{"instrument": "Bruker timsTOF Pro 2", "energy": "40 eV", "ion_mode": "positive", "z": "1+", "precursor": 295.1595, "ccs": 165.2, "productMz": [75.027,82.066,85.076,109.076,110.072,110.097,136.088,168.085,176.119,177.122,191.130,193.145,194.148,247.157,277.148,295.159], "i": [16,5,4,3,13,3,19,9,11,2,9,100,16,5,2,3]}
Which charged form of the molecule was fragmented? [M+H]+
Provide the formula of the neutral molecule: C14H22N4OS
Report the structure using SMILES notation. CSC(C)C(=O)N1CCC(c2nnc3n2CCC3)CC1
Assigned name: 2-(methylsulfanyl)-1-(4-{5H,6H,7H-pyrrolo[2,1-c][1,2,4]triazol-3-yl}piperidin-1-yl)propan-1-one
